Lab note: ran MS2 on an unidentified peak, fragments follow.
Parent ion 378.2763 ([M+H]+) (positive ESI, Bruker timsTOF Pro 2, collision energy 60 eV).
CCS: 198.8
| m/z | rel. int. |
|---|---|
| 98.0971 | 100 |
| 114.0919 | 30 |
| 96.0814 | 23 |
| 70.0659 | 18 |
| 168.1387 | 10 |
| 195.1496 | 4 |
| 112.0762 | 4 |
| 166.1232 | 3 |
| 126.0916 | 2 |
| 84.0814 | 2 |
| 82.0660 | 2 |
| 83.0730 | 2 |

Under [M+H]+, neutral M equals 378.2763 - 1.0073 = 377.2690 Da.
Elemental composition C21H35N3O3 (+3.1 ppm, RDBE 6), picked from 17 formulas within 10 ppm.
Fragments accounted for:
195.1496 C11H19N2O+, loss of C10H17NO2
168.1387 C10H18NO+, loss of C11H18N2O2
114.0919 C6H12NO+, loss of C15H24N2O2
112.0762 C6H10NO+, loss of C15H26N2O2
98.0971 C6H12N+, loss of C15H24N2O3
96.0814 C6H10N+, loss of C15H26N2O3
70.0659 C4H8N+, loss of C17H28N2O3; pyrrolinium (proline/pyrrolidine immonium)
We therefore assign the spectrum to O=C(CN1CCC(OCC2CC2)CC1)N1CCC(C(=O)N2CCCC2)CC1, a compound of formula C21H35N3O3.
